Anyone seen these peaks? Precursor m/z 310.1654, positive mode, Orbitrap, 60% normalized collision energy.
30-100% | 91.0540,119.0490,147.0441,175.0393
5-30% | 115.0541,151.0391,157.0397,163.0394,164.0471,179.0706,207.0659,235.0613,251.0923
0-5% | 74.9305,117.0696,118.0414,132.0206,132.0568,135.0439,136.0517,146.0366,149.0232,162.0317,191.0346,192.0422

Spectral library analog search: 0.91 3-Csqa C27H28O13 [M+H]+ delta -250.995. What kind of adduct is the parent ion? [M]+. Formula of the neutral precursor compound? C16H24NO5+. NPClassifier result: Shikimates and Phenylpropanoids; Phenylpropanoids (C6-C3). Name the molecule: sinapine iodide. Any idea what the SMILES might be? COc1cc(C=CC(=O)OCC[N+](C)(C)C)cc(OC)c1O.
